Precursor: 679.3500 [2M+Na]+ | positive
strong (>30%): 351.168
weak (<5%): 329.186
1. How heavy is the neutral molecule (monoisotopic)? 328.1787
2. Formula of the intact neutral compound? C19H24N2O3
3. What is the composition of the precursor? C38H48N4NaO6+
4. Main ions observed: 351.168 C19H24N2NaO3+
5. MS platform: Bruker timsTOF Pro 2
6. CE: 20 eV
7. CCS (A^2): 245.3
